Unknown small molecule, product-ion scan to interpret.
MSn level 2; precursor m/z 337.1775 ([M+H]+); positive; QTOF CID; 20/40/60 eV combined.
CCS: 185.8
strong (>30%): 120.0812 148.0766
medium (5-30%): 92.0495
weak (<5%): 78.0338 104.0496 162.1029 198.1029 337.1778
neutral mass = 336.1699
precursor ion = C18H21N6O+
fragments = 148.0766 C9H10NO+, 120.0812 C8H10N+, 92.0495 C6H6N+, 78.0338 C5H4N+
formula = C18H20N6O
rdbe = 12
groups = amide; benzene ring; pyridine
name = N-[4-methyl-3-(5-methyl-1H-1,2,3,4-tetrazol-1-yl)phenyl]-4-(pyridin-2-yl)butanamide
smiles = Cc1ccc(NC(=O)CCCc2ccccn2)cc1-n1nnnc1C
